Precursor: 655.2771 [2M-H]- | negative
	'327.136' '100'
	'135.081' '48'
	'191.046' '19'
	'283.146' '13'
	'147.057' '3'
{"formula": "C18H20N2O4", "smiles": "CC(C)c1ccccc1OCCNC(=O)c1ccc(C(=O)O)nc1", "name": "5-({2-[2-(propan-2-yl)phenoxy]ethyl}carbamoyl)pyridine-2-carboxylic acid", "instrument": "Bruker timsTOF Pro 2", "collision_energy": "20/40/60 eV combined", "ccs": "264.7"}
